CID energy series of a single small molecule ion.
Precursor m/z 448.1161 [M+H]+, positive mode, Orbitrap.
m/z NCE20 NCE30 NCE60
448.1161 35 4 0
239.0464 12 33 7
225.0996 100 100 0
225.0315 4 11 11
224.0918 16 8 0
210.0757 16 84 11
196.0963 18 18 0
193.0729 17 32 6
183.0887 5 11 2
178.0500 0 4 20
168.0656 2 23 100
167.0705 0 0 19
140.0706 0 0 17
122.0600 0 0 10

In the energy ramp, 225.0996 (C11H15NO4+) starts as the base peak and 168.0656 (C8H10NO3+) ends as it.
FRAGMENTS	239.0464 C12H12ClO3+, 225.0996 C11H15NO4+, 225.0315 C11H10ClO3+, 224.0918 C11H14NO4+, 210.0757 C10H12NO4+, 196.0963 C10H14NO3+, 193.0729 C10H11NO3+, 183.0887 C9H13NO3+
FORMULA	C22H22ClNO7
SMILES	COc1cc(NC(=O)COc2cc3oc(=O)c(C)c(C)c3cc2Cl)cc(OC)c1OC
